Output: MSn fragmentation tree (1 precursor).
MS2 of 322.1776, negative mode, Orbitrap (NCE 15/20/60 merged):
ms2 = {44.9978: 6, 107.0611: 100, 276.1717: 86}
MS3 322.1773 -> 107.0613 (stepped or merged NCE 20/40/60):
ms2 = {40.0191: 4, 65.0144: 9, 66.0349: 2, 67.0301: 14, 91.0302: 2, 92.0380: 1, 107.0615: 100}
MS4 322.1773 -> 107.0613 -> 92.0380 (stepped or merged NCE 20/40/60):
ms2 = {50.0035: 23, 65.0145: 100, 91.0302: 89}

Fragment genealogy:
C16H24N3O4- -(C10H17NO4)-> C6H7N2- -(CH3)-> C5H4N2-
Question: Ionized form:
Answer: [M+HCOO]-
Question: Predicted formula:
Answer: C15H23N3O2
Question: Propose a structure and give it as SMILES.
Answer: Cc1cc(NC(=O)NC2CC(C)(C)OC2(C)C)ccn1
Question: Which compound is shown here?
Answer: 1-(2-methylpyridin-4-yl)-3-(2,2,5,5-tetramethyloxolan-3-yl)urea
